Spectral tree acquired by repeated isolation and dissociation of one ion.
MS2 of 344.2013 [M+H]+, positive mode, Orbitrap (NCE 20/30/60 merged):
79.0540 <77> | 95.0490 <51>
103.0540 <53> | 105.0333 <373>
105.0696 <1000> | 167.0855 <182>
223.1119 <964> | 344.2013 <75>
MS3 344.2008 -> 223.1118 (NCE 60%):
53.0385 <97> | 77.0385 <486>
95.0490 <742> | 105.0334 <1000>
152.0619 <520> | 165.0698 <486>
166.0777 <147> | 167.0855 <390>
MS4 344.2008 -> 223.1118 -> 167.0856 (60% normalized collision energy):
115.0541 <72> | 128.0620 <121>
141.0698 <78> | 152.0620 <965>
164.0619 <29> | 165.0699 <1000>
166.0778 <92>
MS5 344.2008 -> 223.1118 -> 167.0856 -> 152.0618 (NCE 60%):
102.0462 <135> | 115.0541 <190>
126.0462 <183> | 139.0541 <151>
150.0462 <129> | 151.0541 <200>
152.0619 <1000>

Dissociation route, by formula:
C24H26NO+ -(C8H11N)-> C16H15O+ -(C3H4O)-> C13H11+ -(CH3)-> C12H8+
Write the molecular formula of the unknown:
C24H25NO
Structure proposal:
CC(c1ccccc1)N1CCC1C(O)(c1ccccc1)c1ccccc1
